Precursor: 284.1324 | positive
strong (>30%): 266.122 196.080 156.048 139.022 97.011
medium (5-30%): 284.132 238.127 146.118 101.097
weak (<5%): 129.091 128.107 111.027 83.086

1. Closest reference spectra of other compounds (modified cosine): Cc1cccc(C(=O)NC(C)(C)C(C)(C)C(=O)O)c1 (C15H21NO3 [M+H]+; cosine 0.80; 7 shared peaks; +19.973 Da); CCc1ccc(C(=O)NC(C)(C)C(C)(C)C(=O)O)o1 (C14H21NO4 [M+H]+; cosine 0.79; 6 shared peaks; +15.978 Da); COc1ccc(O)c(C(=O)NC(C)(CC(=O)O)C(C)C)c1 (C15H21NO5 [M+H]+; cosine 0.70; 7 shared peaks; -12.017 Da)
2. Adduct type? [M+H]+
3. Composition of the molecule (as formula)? C14H21NO3S
4. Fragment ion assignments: 266.122 C14H20NO2S+; 196.080 C10H14NOS+; 156.048 C7H10NOS+
5. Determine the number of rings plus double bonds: 5
6. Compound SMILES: C(Cc1cccs1)C(=O)NC(C)(C)C(C)(C)C(=O)O
7. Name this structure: 2,2,3-trimethyl-3-[3-(thiophen-2-yl)propanamido]butanoic acid
8. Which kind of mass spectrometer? Bruker timsTOF Pro 2
9. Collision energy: 20 eV
10. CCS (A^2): 160.0
